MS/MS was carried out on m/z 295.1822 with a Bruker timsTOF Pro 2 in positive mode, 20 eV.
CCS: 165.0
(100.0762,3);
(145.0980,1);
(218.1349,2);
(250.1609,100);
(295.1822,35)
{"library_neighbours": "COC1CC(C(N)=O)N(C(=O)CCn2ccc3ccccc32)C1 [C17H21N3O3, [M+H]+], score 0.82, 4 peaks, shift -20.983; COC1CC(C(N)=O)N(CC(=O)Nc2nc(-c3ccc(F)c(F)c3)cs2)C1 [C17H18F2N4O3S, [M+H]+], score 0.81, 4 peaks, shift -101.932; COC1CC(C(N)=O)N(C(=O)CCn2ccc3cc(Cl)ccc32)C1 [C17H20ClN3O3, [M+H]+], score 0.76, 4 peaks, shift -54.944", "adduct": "[M+H]+", "formula": "C16H23FN2O2", "neutral_losses": "CH3NO (formamide (or NH3 + CO)) to 250.1609", "rdbe": "6", "smiles": "C1C(OC)CN(C(C)CCc2cccc(F)c2)C1C(N)=O"}
